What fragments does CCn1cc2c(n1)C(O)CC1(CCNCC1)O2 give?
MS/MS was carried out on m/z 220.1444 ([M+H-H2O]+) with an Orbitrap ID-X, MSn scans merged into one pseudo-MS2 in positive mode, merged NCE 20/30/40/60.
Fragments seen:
- s, over 30%: 191.118 [C11H15N2O+]	220.145 [C12H18N3O+]
- m, 5 to 30%: 42.034 [C2H4N+]	56.049 [C3H6N+]	79.054 [C6H7+]	97.039 [C4H5N2O+]	108.081 [C7H10N+]	125.071 [C6H9N2O+]
